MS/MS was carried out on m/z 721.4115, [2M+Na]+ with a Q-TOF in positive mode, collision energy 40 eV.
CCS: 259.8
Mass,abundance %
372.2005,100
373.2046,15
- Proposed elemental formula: C17H27N5O3
